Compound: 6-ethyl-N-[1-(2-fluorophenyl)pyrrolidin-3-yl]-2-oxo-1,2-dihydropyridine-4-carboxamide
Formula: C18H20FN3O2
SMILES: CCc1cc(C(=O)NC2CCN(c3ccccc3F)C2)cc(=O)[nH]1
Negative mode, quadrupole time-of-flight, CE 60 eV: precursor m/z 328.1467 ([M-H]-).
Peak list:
94.0302 84
94.0664 39
107.0380 100
110.0413 6
120.0448 36
122.0607 74
147.0559 5
Collision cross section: 192.4
